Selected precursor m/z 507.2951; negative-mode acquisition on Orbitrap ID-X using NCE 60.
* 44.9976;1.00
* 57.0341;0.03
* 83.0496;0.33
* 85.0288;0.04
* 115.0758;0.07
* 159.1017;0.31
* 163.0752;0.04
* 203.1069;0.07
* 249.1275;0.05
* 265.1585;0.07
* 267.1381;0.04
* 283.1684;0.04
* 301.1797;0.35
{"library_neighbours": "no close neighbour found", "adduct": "[M+HCOO]-", "formula": "C27H42O6", "fragments": "301.1797 C19H25O3-, 265.1585 C19H21O-, 159.1017 C8H15O3-, 115.0758 C6H11O2-, 83.0496 C5H7O-", "class": "Lipids and lipid-like molecules > Steroids and steroid derivatives", "np_class": "Terpenoids; Steroids; Ecdysteroids", "smiles": "CC(C)(O)CCC(O)C(C)(O)C1CC=C2C3=C(CCC21C)C1(C)CC(O)C(O)CC1C(=O)C3", "name": "Podecdysone B"}
